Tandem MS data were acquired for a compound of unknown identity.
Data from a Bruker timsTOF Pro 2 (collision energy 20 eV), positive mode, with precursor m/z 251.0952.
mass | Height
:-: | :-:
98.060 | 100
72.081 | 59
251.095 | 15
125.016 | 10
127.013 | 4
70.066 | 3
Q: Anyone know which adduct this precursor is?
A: [M+H-CH3OH]+
Q: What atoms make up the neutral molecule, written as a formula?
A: C14H19ClN2O2
Q: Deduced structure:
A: COC(CNC(=O)N(C)C1CC1)c1ccc(Cl)cc1
